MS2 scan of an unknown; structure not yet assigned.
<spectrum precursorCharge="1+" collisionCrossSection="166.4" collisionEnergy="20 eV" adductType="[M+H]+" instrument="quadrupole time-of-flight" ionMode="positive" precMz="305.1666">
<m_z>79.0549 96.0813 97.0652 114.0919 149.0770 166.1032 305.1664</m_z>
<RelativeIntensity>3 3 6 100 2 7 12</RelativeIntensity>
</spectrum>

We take [M+H]+, so the intact neutral weighs 305.1666 - 1.0073 = 304.1593 Da.
Accurate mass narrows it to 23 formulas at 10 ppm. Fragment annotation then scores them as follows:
C10H21FN8S -0.2 ppm, 100%
C14H22F2N2O3 -1.7 ppm, 99%
C17H21FN2O2 +2.0 ppm, 100%
C10H18F2N8O +7.1 ppm, 100%
C12H19F3N6 -9.9 ppm, 100%
The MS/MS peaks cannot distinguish C17H21FN2O2 from C12H19F3N6. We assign C17H21FN2O2 (+2.0 ppm error, RDBE 8).
Going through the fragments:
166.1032 C10H13FN+, loss of C7H9NO2
114.0919 C6H12NO+, loss of C11H10FNO
97.0652 C6H9O+, loss of C11H13FN2O
The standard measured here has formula C17H21FN2O2 and structure O=C(NCC1(c2cccc(F)c2)CC1)NC1CC2CCC1O2.
